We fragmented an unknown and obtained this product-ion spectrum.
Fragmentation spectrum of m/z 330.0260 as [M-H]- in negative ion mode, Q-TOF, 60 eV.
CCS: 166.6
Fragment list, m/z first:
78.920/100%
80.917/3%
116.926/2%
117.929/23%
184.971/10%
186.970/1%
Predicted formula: C12H15BrFN3O2. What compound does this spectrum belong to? [(2S,4S)-1-(4-bromo-3-cyclopropyl-1H-pyrazole-5-carbonyl)-4-fluoropyrrolidin-2-yl]methanol. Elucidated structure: O=C(c1[nH]nc(C2CC2)c1Br)N1CC(F)CC1CO.
